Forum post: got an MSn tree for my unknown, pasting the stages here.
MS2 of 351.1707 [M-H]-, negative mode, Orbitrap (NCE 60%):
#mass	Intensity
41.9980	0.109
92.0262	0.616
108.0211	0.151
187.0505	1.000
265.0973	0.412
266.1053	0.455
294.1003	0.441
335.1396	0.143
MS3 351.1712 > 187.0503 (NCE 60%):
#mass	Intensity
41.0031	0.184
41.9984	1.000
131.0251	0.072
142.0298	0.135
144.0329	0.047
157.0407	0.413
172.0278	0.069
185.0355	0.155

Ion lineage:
C21H23N2O3- -(C11H16O)-> C10H7N2O2-
Which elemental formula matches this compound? C21H24N2O3. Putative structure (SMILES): COc1cccc(C(=O)Nc2ccc3c(c2)CCC(=O)N3CC(C)C)c1.
